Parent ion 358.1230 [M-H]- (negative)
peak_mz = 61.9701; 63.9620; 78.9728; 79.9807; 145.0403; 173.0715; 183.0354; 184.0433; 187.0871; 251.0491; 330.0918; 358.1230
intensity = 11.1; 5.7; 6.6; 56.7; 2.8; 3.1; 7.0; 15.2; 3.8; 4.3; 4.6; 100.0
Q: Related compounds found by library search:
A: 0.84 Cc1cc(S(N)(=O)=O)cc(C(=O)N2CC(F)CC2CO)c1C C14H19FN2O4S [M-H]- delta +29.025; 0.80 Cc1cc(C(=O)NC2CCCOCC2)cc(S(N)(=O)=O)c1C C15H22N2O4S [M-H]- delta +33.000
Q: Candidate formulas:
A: C18H21N3O3S (-0.2 ppm), C18H18F5NO (-1.6 ppm), C11H21N9OS2 (-2.1 ppm), C15H28ClF2NS2 (-4.7 ppm); 40 CHNOPSFCl formulas within 5 ppm
Q: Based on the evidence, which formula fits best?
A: C18H21N3O3S
Q: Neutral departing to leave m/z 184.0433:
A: C10H10N2O
Q: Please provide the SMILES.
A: Cc1cc(S(N)(=O)=O)cc(C(=O)N2CCCC2c2ccncc2)c1C
Q: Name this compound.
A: 3,4-dimethyl-5-[2-(pyridin-4-yl)pyrrolidine-1-carbonyl]benzene-1-sulfonamide
Q: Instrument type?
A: Orbitrap ID-X
Q: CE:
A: NCE 20/45/60 merged
